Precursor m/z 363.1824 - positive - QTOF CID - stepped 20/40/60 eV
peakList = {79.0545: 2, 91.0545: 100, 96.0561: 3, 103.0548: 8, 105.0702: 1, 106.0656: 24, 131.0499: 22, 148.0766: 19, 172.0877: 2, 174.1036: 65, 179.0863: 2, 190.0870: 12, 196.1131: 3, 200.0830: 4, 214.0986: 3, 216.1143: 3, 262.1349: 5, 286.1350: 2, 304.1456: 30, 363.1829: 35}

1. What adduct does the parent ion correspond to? [M+H]+
2. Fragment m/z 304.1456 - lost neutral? C2H5NO
3. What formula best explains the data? C21H22N4O2
4. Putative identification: N-(1-benzyl-1H-pyrazol-5-yl)-3-acetamido-3-phenylpropanamide
5. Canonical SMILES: CC(=O)NC(CC(=O)Nc1ccnn1Cc1ccccc1)c1ccccc1
